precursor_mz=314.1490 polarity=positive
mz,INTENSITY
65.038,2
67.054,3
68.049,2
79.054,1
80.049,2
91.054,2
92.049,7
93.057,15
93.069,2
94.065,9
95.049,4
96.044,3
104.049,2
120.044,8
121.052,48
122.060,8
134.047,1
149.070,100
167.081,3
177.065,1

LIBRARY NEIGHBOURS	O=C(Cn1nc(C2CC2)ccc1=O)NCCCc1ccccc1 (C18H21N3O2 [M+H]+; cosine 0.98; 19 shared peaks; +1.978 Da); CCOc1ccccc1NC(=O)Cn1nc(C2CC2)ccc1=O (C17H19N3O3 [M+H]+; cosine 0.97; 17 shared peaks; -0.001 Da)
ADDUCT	[M+H]+
FORMULA	C17H19N3O3
FRAGMENTS	149.070 C8H9N2O+, 122.060 C7H8NO+, 121.052 C7H7NO+, 94.065 C6H8N+, 93.057 C6H7N+
GROUPS	amide; methoxy; benzene ring
SMILES	COc1ccc(NC(=O)Cn2nc(C3CC3)ccc2=O)c(C)c1
INSTRUMENT	Orbitrap ID-X
COLLISION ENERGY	NCE 60
